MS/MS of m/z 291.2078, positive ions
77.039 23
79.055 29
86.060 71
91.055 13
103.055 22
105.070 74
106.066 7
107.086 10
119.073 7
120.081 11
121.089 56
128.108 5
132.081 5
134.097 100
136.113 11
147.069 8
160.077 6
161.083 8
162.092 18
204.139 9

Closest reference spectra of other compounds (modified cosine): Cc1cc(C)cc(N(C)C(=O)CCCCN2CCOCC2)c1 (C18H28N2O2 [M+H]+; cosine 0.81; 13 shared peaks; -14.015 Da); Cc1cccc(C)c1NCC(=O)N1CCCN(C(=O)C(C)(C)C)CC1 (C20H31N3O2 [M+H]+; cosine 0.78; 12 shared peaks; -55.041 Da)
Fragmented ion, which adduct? [M+H]+
What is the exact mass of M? 290.1994
Assigned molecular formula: C17H26N2O2
Fragment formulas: 134.097 C9H12N+, 121.089 C8H11N+, 105.070 C8H9+, 86.060 C4H8NO+, 77.039 C6H5+
Precursor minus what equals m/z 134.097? C8H15NO2
Canonical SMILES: CN(C(=O)CCCC(=O)NC(C)C)c1cc(C)cc(C)c1
MS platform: Bruker timsTOF Pro 2
Which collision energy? 60 eV
Collision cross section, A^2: 178.0
